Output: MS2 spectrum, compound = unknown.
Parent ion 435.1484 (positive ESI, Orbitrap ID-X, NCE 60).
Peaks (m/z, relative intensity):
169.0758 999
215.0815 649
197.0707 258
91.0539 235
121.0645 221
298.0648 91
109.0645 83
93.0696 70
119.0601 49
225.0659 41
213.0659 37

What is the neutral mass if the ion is [M+H]+? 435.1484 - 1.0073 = 434.1411 Da.
Candidates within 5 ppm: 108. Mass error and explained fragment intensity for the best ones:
C15H18N10O6 +0.1 ppm, 100%
C23H22N4O3S -0.3 ppm, 100%
C14H24FN8O3PS -0.6 ppm, 98%
C22H24ClFN2O4 +0.6 ppm, 100%
Fragment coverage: C23H22N4O3S equals C15H18N10O6. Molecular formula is C23H22N4O3S (-0.3 ppm, RDBE 15).
Annotated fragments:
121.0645 C8H9O+, loss of C15H14N4O2S
109.0645 C7H9O+, loss of C16H14N4O2S
93.0696 C7H9+, loss of C16H14N4O3S
91.0539 C7H7+, loss of C16H16N4O3S; benzyl/tropylium
With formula C23H22N4O3S, the structure that explains the spectrum is COc1ccccc1CNC(=O)CSc1nc2c(-c3ccccc3)c[nH]c2c(=O)n1C.
